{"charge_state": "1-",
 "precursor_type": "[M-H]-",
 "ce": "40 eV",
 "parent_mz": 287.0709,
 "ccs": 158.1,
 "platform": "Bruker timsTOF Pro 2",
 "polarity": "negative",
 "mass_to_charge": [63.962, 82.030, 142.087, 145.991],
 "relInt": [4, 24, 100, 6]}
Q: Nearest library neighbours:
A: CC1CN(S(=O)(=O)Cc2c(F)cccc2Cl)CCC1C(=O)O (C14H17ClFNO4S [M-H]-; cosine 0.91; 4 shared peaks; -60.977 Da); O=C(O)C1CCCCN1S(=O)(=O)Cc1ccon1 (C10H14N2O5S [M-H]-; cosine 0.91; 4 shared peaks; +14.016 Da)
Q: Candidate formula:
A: C11H16N2O5S
Q: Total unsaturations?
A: 5
Q: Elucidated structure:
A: C1CCC(C)C(C(=O)O)N1S(=O)(=O)Cc1ccon1
Q: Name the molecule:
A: 3-methyl-1-[(1,2-oxazol-3-yl)methanesulfonyl]piperidine-2-carboxylic acid
